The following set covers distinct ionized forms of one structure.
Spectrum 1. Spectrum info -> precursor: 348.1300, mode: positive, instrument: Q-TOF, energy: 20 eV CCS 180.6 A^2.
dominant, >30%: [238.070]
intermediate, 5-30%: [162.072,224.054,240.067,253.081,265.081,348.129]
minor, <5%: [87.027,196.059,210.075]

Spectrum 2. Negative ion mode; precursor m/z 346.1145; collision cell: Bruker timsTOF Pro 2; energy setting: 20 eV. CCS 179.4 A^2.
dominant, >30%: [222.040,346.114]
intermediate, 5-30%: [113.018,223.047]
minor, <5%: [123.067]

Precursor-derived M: 347.1227 from 348.1300 as [M+H]+, 347.1218 from 346.1145 as [M-H]-.
Formula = C16H18FN5OS
Fragments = from the [M+H]+ precursor, 238.070 C12H13FNOS+, 224.054 C11H11FNOS+, 210.075 C11H13FNS+, 196.059 C10H11FNS+, 162.072 C10H9FN+
Smiles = c1(F)cccc(N2CCCC(SCc3nnnn3C3CC3)C2=O)c1
Name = 3-{[(1-cyclopropyl-1H-1,2,3,4-tetrazol-5-yl)methyl]sulfanyl}-1-(3-fluorophenyl)piperidin-2-one
